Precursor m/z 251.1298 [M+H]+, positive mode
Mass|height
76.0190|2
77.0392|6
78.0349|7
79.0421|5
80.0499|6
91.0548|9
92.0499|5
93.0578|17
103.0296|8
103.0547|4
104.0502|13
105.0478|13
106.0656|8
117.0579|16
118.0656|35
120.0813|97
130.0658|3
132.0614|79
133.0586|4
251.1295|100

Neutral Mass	250.1218
Formula	C15H14N4
Fragments	120.0813 C8H10N+; 118.0656 C8H8N+; 117.0579 C8H7N+; 104.0502 C7H6N+; 93.0578 C6H7N+
Smiles	c1ccnc(N2CCC(c3ccncc3)C2)c1C#N
Instrument	Bruker timsTOF Pro 2
Collision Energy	stepped 20/40/60 eV
Ccs	159.1
